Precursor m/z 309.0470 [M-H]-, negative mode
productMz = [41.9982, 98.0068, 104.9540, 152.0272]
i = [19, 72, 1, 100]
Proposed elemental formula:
C14H15ClN2O2S
Exercise: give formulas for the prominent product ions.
152.0272 C8H7ClN-; 98.0068 C4H4NS-; 41.9982 CNO-
Ring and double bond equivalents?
8
What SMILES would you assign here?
COC(CNC(=O)Nc1cccs1)c1ccccc1Cl
MS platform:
Orbitrap ID-X
Which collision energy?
NCE 30%
